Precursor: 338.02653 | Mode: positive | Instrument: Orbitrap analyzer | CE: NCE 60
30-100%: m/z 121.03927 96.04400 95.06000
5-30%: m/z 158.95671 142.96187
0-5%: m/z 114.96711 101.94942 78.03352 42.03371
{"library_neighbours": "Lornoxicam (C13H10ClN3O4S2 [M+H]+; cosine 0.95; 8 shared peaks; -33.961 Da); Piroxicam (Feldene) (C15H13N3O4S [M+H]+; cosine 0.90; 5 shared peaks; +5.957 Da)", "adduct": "[M+H]+", "candidate_formulas": "C13H11N3O4S2 (+0.5 ppm), C13H8F5NO2S (-1.0 ppm), C9H14ClF2NO6S (-1.7 ppm); 50 CHNOPSFCl formulas within 5 ppm", "formula": "C13H11N3O4S2", "fragments": "158.95671 C5H3O2S2+; 142.96187 C5H3OS2+; 121.03927 C6H5N2O+; 95.06000 C5H7N2+; 78.03352 C5H4N+", "class": "Carboxylic acids and derivatives / Amino acids, peptides, and analogues", "smiles": "O=C(Nc1ccccn1)C1=C(O)c2sccc2S(=O)(=O)N1C", "name": "tenoxicam"}
